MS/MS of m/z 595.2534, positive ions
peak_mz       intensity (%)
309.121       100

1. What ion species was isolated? [2M+Na]+
2. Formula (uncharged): C16H18N2O3
3. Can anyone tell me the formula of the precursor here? C32H36N4NaO6+
4. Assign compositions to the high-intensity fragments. 309.121 C16H18N2NaO3+
5. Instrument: Bruker timsTOF Pro 2
6. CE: stepped 20/40/60 eV
7. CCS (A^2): 238.4
